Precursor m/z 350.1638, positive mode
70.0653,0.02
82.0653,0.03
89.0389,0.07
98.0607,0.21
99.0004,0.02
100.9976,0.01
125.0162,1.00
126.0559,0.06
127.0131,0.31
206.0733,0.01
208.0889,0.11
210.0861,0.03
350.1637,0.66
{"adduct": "[M+H]+", "candidate_formulas": "C15H27NO6S (+1.8 ppm), C18H24ClN3O2 (+2.3 ppm), C13H24FN5O3S (-5.3 ppm); 52 CHNOPSFCl formulas within 10 ppm", "formula": "C18H24ClN3O2", "fragments": "208.0889 C12H15ClN+, 126.0559 C6H8NO2+, 125.0162 C7H6Cl+, 98.0607 C5H8NO+, 89.0389 C7H5+", "smiles": "C1CCC(=O)N1CC(=O)NC1CCN(Cc2ccc(Cl)cc2)CC1", "instrument": "Bruker timsTOF Pro 2", "collision_energy": "20/40/60 eV combined", "ccs": "183.2"}
